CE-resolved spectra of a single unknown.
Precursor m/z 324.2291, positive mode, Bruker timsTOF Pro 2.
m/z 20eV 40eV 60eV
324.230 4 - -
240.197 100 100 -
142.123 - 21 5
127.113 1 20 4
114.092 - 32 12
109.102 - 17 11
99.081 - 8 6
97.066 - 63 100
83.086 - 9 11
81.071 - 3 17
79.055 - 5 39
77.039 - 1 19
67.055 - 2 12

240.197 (C14H26NO2+) dominates at low energy and 97.066 (C6H9O+) at high energy.
- Ion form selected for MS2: [M+H]+
- Assign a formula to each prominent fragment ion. 240.197 C14H26NO2+, 142.123 C8H16NO+, 127.113 C8H15O+, 114.092 C6H12NO+, 109.102 C8H13+, 97.066 C6H9O+, 83.086 C6H11+, 81.071 C6H9+
- Formula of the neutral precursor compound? C17H29N3O3
- Any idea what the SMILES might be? Cc1noc(C(NC(C)CC2CCOCC2)C2CCOCC2)n1
- Common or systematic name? [(3-methyl-1,2,4-oxadiazol-5-yl)(oxan-4-yl)methyl][1-(oxan-4-yl)propan-2-yl]amine
